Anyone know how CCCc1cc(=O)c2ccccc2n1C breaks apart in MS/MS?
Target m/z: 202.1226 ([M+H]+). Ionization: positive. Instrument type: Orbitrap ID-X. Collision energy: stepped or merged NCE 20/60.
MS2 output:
	130.065	0.03 (C9H8N+)
	131.049	0.06
	132.057	0.11
	144.081	0.05 (C10H10N+)
	158.060	0.12 (C10H8NO+)
	160.076	0.03 (C10H10NO+)
	172.076	0.04 (C11H10NO+)
	173.084	0.65 (C11H11NO+)
	202.122	1.00 (C13H16NO+)
